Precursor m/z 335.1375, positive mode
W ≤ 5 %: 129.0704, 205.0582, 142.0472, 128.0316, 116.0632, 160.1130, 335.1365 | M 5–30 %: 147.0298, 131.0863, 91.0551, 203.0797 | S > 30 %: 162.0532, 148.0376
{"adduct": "[M+H]+", "candidate_formulas": "C18H17F3N2O (+2.8 ppm), C13H26ClF2O3P (+7.8 ppm), C15H26O4S2 (+8.9 ppm); 61 CHNOPSFCl formulas within 10 ppm", "formula": "C18H17F3N2O", "fragments": "203.0797 C9H10F3N2+; 148.0376 C6H5F3N+; 147.0298 C6H4F3N+", "smiles": "CN(C(=O)c1ccncc1C(F)(F)F)C1CC(c2ccccc2)C1", "name": "N-methyl-N-(3-phenylcyclobutyl)-3-(trifluoromethyl)pyridine-4-carboxamide", "instrument": "Bruker timsTOF Pro 2", "collision_energy": "40 eV", "ccs": "182.6"}
